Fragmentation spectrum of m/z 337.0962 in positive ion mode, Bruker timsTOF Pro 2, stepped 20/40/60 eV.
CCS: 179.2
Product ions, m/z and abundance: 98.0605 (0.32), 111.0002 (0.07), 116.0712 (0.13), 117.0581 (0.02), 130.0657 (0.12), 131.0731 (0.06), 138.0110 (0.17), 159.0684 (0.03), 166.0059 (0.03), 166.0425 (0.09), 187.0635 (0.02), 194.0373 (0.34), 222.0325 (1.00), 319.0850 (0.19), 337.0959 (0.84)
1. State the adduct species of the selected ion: [M+H]+
2. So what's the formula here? C16H17ClN2O4
3. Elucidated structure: c1cc(Cl)ccc1N1CCC(C(=O)N2CCC(C(=O)O)C2)C1=O
